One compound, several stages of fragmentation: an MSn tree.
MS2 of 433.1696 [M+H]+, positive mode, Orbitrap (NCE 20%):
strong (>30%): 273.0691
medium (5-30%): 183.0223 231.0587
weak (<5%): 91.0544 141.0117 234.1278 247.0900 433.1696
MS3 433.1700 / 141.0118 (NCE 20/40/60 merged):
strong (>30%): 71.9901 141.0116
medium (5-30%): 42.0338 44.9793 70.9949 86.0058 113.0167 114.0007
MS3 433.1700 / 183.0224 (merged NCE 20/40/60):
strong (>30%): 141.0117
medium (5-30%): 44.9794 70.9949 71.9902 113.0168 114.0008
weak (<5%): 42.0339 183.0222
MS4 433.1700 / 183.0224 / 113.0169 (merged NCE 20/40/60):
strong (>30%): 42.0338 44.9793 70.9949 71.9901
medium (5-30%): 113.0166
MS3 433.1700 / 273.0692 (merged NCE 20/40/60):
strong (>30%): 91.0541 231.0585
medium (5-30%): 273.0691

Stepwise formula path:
C24H25N4O2S+, minus C19H20N2O gives C5H5N2OS+
C24H25N4O2S+, minus C17H18N2 gives C7H7N2O2S+, minus C3H2O2 gives C4H5N2S+
C24H25N4O2S+, minus C10H12N2 gives C14H13N2O2S+
What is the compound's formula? C24H24N4O2S. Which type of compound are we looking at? Indoles. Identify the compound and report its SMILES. C(C)(=O)N(Cc1ccccc1)c1nc(C)c(C(=O)NCCc2c[nH]c3ccccc23)s1.
